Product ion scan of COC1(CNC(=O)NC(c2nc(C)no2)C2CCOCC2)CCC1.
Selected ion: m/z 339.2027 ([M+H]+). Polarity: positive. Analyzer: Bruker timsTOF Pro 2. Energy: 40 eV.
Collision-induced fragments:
++ [5-30%]: 67.055, 84.081, 96.081, 151.087. +++ [>30%]: 97.065, 114.092.
Collision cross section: 182.0
